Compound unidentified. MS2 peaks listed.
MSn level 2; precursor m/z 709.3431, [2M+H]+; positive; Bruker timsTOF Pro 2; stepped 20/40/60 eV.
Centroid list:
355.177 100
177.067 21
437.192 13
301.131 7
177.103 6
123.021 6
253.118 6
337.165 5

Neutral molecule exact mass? 354.1692. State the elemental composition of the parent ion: C38H45N8O6+. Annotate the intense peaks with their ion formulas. 355.177 C19H23N4O3+; 337.165 C19H21N4O2+; 301.131 C15H17N4O3+; 177.103 C10H13N2O+; 177.067 C9H9N2O2+. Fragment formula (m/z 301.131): C15H17N4O3+. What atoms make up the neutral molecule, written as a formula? C19H22N4O3. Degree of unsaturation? 11. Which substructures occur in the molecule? amide; aniline nitrogen; benzene ring; morpholine. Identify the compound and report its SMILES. O1CCN(c2cccc(NC(=O)c3cnc(OCC4CC4)cn3)c2)CC1. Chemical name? 5-(cyclopropylmethoxy)-N-[3-(morpholin-4-yl)phenyl]pyrazine-2-carboxamide.
